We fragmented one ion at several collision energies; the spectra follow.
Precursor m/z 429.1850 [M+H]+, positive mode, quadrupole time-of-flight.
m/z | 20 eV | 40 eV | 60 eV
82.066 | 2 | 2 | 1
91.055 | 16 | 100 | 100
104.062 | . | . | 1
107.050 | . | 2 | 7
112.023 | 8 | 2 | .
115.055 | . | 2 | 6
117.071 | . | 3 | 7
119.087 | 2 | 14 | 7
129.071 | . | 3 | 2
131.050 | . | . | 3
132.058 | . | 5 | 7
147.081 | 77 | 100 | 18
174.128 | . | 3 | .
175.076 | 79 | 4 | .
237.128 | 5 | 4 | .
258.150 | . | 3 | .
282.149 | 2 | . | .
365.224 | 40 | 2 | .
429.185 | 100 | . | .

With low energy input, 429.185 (C23H29N2O4S+) is the prominent product ion; with high energy input, 91.055 (C7H7+) is.
1. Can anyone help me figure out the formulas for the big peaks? 175.076 C11H11O2+, 147.081 C10H11O+, 119.087 C9H11+, 91.055 C7H7+
2. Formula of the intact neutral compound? C23H28N2O4S
3. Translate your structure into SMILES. COc1ccccc1C1(C(=O)NC2CCN(S(=O)(=O)Cc3ccccc3)CC2)CC1
4. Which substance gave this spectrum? 1-(2-methoxyphenyl)-N-(1-phenylmethanesulfonylpiperidin-4-yl)cyclopropane-1-carboxamide
